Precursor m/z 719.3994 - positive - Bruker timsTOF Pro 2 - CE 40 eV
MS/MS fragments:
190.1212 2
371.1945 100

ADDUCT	[2M+Na]+
FORMULA	C19H28N2O4
RDBE	7
GROUPS	methoxy; urea; furan
SMILES	COCC(NC(=O)N1CC2(CCC2)C1C1CCCO1)c1ccc(C)o1
NAME	N-[2-methoxy-1-(5-methylfuran-2-yl)ethyl]-1-(oxolan-2-yl)-2-azaspiro[3.3]heptane-2-carboxamide
